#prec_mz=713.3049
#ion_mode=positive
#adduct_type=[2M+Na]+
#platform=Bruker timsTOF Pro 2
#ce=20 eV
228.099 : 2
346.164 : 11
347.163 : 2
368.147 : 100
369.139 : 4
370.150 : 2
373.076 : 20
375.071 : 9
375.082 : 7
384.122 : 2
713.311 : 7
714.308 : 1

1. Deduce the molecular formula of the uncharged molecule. C19H23NO5
2. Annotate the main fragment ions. 368.147 C19H23NNaO5+
3. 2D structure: C1(C(=O)O)CCC(C(=O)N2CCCC2c2cccc3c2OCCO3)C1
